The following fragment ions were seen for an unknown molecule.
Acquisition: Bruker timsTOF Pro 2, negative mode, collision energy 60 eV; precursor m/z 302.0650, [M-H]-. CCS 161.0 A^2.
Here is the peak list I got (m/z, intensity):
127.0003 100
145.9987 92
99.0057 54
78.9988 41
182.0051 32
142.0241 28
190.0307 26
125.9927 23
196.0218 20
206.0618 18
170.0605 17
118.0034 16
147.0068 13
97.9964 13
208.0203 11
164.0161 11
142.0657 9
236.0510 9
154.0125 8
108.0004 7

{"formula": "C13H12F3NO4", "smiles": "O=C(O)C1CCCCN1C(=O)c1cc(F)c(F)c(O)c1F"}
